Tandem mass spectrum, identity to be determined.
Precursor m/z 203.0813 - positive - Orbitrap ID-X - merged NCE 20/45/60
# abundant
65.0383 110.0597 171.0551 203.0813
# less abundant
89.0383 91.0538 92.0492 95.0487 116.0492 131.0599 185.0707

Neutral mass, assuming [M+H-H2O]+: 203.0813 + 17.0033 = 220.0846 Da.
Against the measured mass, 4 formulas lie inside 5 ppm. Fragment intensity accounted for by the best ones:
C11H12N2O3 -0.9 ppm, 100%
C6H13ClN6O +3.0 ppm, 18%
C6H12F4N2O2 +5.0 ppm, 0%
m/z 171.0551 -> C10H7N2O+ (from C11H12N2O3); no match within C6H13ClN6O.
We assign C11H12N2O3, which fits the MS/MS peaks best (-0.9 ppm; RDBE = 7).
Taking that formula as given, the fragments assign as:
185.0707 C11H9N2O+, loss of water (H2O)
171.0551 C10H7N2O+, loss of CH4O
131.0599 C8H7N2+, loss of C3H4O2
116.0492 C8H6N+, loss of C3H5NO2
110.0597 C6H8NO+, loss of C5H3NO
92.0492 C6H6N+, loss of C5H5NO2
Best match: O=C(O)C1CC(=O)N(Cc2ccccn2)C1 [C11H12N2O3]
